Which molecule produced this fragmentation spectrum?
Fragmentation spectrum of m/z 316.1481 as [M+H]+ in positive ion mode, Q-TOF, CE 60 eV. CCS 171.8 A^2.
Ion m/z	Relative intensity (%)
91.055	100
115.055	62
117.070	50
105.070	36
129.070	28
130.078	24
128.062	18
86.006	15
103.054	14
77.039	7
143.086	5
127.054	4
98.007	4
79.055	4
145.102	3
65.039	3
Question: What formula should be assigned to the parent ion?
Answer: C17H22N3OS+
Question: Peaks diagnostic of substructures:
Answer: 91.055 = benzyl/tropylium, 77.039 = phenyl
Question: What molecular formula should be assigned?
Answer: C17H21N3OS
Question: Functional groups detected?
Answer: urea, benzene ring, thiazole
Question: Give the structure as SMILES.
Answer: CC1CC1C(NC(=O)N(C)Cc1nccs1)c1ccccc1
